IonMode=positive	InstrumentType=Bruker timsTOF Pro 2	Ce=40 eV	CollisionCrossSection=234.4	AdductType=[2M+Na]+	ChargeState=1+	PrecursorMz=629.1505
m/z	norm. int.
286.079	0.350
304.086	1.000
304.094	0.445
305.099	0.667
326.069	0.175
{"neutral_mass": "303.0819", "formula": "C15H11F2N3O2", "fragments": "286.079 C15H10F2N3O+", "smiles": "n1[nH]c(-c2c(F)cccc2F)cc1NC(=O)c1ccoc1C"}
